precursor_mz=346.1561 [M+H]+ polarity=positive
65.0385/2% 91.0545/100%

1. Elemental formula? C21H19N3O2
2. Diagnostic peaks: 91.0545 = benzyl/tropylium
3. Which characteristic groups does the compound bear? imide; tertiary amine; nitrile; benzene ring; pyrrolidine
4. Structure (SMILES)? N#Cc1cccc(CN2C(=O)C3CN(Cc4ccccc4)CC3C2=O)c1
5. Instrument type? Bruker timsTOF Pro 2
6. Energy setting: 40 eV
7. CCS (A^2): 176.6
